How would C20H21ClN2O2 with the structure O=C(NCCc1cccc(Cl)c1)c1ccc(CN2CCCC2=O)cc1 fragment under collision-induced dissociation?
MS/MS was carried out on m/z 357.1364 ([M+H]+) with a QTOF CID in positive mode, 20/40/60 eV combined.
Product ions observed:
(90.0465 16.4%);
(98.0604 13.2%);
(103.0544 12.9%);
(106.0654 76.5%);
(118.0416 30.4%);
(134.0606 38.2%);
(202.0867 100.0%);
(357.1371 68.8%)
Ion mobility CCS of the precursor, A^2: 190.8
